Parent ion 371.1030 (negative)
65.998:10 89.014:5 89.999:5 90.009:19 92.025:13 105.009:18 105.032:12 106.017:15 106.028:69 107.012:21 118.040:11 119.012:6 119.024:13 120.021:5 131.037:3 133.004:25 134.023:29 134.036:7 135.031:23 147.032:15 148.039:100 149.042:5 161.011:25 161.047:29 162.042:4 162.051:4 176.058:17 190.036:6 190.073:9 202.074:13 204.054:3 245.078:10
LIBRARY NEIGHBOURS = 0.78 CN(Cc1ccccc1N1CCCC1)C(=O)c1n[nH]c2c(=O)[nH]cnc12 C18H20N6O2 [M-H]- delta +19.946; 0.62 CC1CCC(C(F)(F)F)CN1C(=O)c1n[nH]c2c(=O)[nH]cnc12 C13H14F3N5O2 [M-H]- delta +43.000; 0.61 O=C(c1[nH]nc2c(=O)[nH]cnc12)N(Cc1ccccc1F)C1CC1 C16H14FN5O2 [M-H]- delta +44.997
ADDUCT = [M-H]-
CANDIDATE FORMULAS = C17H17ClN6O2 (+0.3 ppm), C15H18F6N2S (+2.1 ppm), C13H23Cl2FN4O3 (-7.7 ppm), C14H21ClN6O2S (-8.7 ppm); 127 CHNOPSFCl formulas within 10 ppm
FORMULA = C17H17ClN6O2
FRAGMENTS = 245.078 C10H9N6O2-; 202.074 C9H8N5O-; 190.073 C8H8N5O-; 190.036 C7H4N5O2-; 176.058 C7H6N5O-; 161.011 C6HN4O2-; 147.032 C6H3N4O-; 135.031 C5H3N4O-
SMILES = O=C(c1n[nH]c2c(=O)[nH]cnc12)N1CCN(Cc2cccc(Cl)c2)CC1
NAME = 3-{4-[(3-chlorophenyl)methyl]piperazine-1-carbonyl}-1H,6H,7H-pyrazolo[4,3-d]pyrimidin-7-one
INSTRUMENT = Bruker timsTOF Pro 2
COLLISION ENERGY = 60 eV
CCS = 210.3
